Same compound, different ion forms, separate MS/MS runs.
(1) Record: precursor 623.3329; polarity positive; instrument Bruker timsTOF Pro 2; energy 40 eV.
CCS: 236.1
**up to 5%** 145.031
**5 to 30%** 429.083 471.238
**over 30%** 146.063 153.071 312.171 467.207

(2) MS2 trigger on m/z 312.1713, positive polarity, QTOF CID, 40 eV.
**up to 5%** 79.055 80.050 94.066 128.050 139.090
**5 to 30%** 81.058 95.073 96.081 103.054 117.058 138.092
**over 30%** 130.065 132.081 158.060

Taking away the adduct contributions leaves 311.1628 from 623.3329 as [2M+H]+; 311.1640 from 312.1713 as [M+H]+.
Neutral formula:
C18H21N3O2
Annotate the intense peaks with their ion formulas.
from the [M+H]+ precursor, 158.060 C10H8NO+; 132.081 C9H10N+; 130.065 C9H8N+; 117.058 C8H7N+; 96.081 C6H10N+
Enter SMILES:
Cc1noc(C)c1C(C)CNC(=O)c1cc2c(C)cccn2c1
